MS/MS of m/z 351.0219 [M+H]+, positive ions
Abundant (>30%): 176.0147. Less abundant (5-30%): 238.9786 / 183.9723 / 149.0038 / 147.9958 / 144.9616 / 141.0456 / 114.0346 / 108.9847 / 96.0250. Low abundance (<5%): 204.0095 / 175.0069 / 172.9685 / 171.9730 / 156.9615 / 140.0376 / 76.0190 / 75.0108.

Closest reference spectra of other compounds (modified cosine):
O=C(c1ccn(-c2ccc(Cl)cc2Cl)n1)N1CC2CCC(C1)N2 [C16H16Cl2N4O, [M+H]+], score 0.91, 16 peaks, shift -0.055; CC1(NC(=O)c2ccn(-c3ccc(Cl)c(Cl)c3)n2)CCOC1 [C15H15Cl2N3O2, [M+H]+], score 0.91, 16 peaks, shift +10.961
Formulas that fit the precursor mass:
C15H9Cl2FN4O (+2.5 ppm), C10H8F6N2O3S (-3.9 ppm), C14H8F5O3P (+4.3 ppm), C13H10F3O6P (-6.0 ppm), C10H12Cl2N6O2S (+7.6 ppm); 144 CHNOPSFCl formulas within 10 ppm
Deduce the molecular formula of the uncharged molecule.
C15H9Cl2FN4O
What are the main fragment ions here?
238.9786 C10H5Cl2N2O+, 141.0456 C6H6FN2O+, 96.0250 C5H3FN+
Which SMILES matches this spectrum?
O=C(Nc1cccc(F)n1)c1ccn(-c2ccc(Cl)cc2Cl)n1
Which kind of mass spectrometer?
Bruker timsTOF Pro 2
CE:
60 eV
CCS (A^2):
178.3
